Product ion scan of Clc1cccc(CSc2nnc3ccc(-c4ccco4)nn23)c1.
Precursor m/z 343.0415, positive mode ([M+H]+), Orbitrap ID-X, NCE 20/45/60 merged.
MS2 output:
strong (>30%): 125.0150 [C7H6Cl+] 343.0416 [C16H12ClN4OS+]
medium (5-30%): 89.0382 [C7H5+] 105.0332 218.0258 [C9H6N4OS+]
weak (<5%): 79.0287 82.0284 97.9818
